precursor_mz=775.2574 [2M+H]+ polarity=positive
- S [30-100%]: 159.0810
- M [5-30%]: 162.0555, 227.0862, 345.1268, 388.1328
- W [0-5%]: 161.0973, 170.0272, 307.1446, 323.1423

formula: C19H21N3O4S
precursor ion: C38H43N6O8S2+
smiles: Cc1ccc2c(c1)OC1(C)CC2NC(=O)N1Cc1ccc(S(N)(=O)=O)cc1
instrument: Bruker timsTOF Pro 2
collision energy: 60 eV
ccs: 263.4
